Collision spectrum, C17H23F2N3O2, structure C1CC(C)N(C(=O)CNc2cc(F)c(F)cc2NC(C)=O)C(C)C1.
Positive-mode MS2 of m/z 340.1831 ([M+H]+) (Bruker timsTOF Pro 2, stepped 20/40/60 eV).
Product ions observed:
Mz 322.173 Int 999 (C17H22F2N3O+)
Mz 157.058 Int 468 (C7H7F2N2+)
Mz 112.113 Int 256 (C7H14N+)
Mz 130.047 Int 214 (C6H6F2N+)
Mz 199.068 Int 88 (C9H9F2N2O+)
Mz 181.058 Int 76 (C9H7F2N2+)
Mz 110.041 Int 62
Mz 114.129 Int 60 (C7H16N+)
